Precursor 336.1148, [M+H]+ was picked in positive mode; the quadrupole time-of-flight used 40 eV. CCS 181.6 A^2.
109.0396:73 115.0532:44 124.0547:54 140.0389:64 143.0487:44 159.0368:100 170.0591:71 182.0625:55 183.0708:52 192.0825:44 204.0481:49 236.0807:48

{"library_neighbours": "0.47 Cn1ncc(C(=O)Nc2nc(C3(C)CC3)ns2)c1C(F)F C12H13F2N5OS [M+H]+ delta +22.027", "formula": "C16H15F2N3O3", "fragments": "170.0591 C11H8NO+, 159.0368 C6H5F2N2O+, 109.0396 C5H5N2O+", "smiles": "Cn1ncc(C(=O)Nc2ccc(C3CC3C(=O)O)cc2)c1C(F)F"}
